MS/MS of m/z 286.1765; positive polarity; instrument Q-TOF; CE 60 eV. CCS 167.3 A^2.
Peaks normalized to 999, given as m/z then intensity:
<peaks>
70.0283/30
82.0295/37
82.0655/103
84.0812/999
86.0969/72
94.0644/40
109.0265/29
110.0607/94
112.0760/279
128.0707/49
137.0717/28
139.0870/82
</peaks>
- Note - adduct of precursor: [M+H]+
- If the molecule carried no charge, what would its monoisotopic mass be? 285.1689
- Identify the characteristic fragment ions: 86.0969 = leucine/isoleucine immonium; 84.0812 = tetrahydropyridinium (piperidine type)
- Top-ranked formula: C13H23N3O4
- Which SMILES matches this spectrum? CCC(C)C(NC(=O)C1CCCN(C(N)=O)C1)C(=O)O
